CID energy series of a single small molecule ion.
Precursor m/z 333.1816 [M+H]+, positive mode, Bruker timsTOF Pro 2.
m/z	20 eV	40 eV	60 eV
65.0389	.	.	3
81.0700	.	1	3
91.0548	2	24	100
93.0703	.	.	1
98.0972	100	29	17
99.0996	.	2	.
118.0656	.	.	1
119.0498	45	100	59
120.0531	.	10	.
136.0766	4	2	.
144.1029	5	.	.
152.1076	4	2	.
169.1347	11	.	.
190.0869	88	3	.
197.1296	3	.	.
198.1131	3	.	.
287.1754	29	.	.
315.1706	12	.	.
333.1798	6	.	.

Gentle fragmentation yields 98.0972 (C6H12N+) as the main ion, while stronger fragmentation makes 91.0548 (C7H7+) the main ion.
Q: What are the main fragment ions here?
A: 315.1706 C18H23N2O3+, 287.1754 C17H23N2O2+, 190.0869 C11H12NO2+, 169.1347 C9H17N2O+, 119.0498 C8H7O+, 98.0972 C6H12N+, 91.0548 C7H7+
Q: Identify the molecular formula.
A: C18H24N2O4
Q: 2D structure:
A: Cc1ccccc1C(=O)NCCC(=O)NC1(C(=O)O)CCCCC1
Q: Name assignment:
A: 1-{3-[(2-methylphenyl)formamido]propanamido}cyclohexane-1-carboxylic acid
